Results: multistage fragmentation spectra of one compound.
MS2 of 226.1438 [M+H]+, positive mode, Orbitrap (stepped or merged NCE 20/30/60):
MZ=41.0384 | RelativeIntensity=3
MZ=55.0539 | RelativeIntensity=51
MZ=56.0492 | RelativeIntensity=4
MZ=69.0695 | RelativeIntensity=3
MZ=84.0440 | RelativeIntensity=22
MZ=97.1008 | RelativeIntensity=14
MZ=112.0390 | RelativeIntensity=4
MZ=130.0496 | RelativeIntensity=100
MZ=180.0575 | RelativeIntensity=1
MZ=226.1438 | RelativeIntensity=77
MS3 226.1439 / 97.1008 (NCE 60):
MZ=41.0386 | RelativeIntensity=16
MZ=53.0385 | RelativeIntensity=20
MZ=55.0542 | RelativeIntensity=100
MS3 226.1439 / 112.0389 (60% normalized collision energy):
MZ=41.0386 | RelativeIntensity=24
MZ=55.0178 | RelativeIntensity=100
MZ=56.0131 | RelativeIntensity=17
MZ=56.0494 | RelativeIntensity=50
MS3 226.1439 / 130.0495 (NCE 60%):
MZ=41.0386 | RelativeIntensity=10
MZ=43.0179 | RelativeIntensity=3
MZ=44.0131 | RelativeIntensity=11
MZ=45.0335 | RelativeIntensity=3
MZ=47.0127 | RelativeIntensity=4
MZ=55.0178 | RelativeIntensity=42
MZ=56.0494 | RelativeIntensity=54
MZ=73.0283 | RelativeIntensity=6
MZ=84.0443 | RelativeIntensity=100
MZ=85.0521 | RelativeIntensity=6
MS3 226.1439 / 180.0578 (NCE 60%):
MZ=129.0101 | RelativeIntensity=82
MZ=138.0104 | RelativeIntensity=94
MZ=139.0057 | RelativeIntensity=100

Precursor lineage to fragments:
C12H20NO3+, minus C5H7NO3 gives C7H13+
C12H20NO3+, minus C7H14O gives C5H6NO2+
C12H20NO3+, minus C7H12 gives C5H8NO3+
Formula: C12H19NO3
Smiles: O=C(O)C1CC(=O)N(C2CCCCCC2)C1
